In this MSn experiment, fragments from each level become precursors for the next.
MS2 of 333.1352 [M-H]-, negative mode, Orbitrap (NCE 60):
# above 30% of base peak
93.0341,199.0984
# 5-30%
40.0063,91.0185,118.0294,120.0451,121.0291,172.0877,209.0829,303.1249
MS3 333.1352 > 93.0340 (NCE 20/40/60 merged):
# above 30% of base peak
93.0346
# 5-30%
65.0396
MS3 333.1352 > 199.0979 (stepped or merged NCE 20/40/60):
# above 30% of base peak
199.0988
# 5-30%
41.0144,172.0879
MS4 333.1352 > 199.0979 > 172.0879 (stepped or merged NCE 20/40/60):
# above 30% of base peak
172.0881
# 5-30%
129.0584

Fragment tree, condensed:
C19H17N4O2- -(C13H12N4O)-> C6H5O-
C19H17N4O2- -(C8H6O2)-> C11H11N4- -(CHN)-> C10H10N3-
FORMULA: C19H18N4O2
SMILES: Cc1ccc(-c2nnc(C)c(NCc3ccc4c(c3)OCO4)n2)cc1
NAME: N-[(2H-1,3-BENZODIOXOL-5-YL)METHYL]-6-METHYL-3-(4-METHYLPHENYL)-1,2,4-TRIAZIN-5-AMINE
